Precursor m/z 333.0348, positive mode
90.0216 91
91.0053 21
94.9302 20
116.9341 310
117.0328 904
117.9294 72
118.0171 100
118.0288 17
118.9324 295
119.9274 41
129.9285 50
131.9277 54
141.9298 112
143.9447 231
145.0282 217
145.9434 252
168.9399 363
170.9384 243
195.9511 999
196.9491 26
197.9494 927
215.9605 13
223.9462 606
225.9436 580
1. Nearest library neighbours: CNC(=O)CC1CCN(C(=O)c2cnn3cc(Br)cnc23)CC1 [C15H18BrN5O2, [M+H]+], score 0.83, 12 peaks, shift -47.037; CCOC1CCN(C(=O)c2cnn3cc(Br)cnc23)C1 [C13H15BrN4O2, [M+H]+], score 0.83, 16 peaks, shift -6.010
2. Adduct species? [M+H]+
3. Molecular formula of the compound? C14H13BrN4O
4. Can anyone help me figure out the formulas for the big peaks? 223.9462 C7H3BrN3O+; 195.9511 C6H3BrN3+; 145.0282 C7H3N3O+; 117.0328 C8H5O+
5. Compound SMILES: C#CCN(CC1CC1)C(=O)c1cnn2cc(Br)cnc12
6. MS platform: Bruker timsTOF Pro 2
7. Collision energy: 60 eV
8. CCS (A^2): 164.4
